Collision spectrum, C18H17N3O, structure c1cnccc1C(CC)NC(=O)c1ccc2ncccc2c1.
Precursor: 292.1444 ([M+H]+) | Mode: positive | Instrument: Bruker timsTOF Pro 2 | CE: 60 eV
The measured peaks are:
1) (128.0505, 100%) C9H6N+
2) (107.0611, 64%) C6H7N2+
3) (80.0502, 36%) C5H6N+
4) (101.0396, 20%) C8H5+
5) (156.0453, 17%) C10H6NO+
6) (106.0652, 7%) C7H8N+
7) (77.0390, 6%) C6H5+
8) (93.0580, 4%) C6H7N+
9) (102.0348, 3%) C7H4N+
10) (91.0545, 3%) C7H7+
11) (94.0651, 2%) C6H8N+
12) (127.0431, 2%) C9H5N+
Collision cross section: 179.4
